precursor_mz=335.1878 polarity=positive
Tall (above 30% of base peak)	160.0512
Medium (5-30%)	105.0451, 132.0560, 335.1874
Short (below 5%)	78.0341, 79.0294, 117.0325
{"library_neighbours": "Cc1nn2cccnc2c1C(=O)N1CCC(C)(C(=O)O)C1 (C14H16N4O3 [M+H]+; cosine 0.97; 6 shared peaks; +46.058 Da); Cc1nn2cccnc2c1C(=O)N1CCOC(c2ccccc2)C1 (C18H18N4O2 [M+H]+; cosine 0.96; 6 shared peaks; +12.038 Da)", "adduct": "[M+H]+", "candidate_formulas": "C8H25F2N8O2P (-0.3 ppm), C17H31FOS2 (+1.5 ppm), C20H22N4O (+3.5 ppm), C16H27FO6 (+4.1 ppm); 29 CHNOPSFCl formulas within 10 ppm", "formula": "C20H22N4O", "fragments": "160.0512 C8H6N3O+; 132.0560 C7H6N3+", "groups": "amide, benzene ring, pyrrolidine, pyrazole, pyrimidine", "smiles": "Cc1ccccc1C1CC(C)N(C(=O)c2c(C)nn3cccnc23)C1", "instrument": "Bruker timsTOF Pro 2", "collision_energy": "stepped 20/40/60 eV", "ccs": "183.2"}
